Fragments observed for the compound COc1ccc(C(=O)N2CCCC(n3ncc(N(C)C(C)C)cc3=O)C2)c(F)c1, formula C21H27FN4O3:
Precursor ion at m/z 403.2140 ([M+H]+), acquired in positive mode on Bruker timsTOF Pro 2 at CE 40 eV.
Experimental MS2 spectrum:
[153.036|100[C8H6FO2+] 168.114|5 236.109|5[C13H15FNO2+] 403.214|6[C21H28FN4O3+]]
